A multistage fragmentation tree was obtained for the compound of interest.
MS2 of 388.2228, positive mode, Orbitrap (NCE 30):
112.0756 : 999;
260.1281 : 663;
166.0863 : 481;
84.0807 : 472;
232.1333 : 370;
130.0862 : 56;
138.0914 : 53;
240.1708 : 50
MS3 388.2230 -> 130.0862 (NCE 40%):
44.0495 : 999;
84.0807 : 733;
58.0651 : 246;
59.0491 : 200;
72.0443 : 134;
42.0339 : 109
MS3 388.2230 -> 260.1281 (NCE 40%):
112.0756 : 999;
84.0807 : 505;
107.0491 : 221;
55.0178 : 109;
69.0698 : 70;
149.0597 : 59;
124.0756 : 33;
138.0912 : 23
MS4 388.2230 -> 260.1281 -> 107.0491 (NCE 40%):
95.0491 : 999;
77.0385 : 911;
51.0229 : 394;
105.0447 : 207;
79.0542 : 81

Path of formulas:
C21H30N3O4+ -(C15H18N2O2)-> C6H12NO2+
C21H30N3O4+ -(C6H12N2O)-> C15H18NO3+ -(C8H11NO2)-> C7H7O+
- Selected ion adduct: [M+H]+
- What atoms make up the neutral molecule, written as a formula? C21H29N3O4
- Give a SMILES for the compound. CC1(C)C(=O)NCCN1C(=O)C1CCCN(C(=O)CCOc2ccccc2)C1
